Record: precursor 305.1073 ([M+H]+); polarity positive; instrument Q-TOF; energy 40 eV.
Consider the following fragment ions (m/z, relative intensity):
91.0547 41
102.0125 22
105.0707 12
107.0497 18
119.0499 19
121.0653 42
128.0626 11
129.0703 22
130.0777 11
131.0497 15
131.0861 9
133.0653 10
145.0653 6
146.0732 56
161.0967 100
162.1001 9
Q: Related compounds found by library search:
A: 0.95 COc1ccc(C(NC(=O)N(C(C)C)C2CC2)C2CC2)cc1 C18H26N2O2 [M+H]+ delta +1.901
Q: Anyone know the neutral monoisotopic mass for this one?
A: 304.0994
Q: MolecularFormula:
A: C14H16N4O2S
Q: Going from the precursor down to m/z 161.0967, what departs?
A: C3H4N4OS
Q: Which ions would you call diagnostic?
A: 91.0547 = benzyl/tropylium
Q: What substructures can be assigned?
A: methoxy, urea, benzene ring
Q: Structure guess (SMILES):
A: COc1ccc(C(NC(=O)Nc2cnns2)C2CC2)cc1
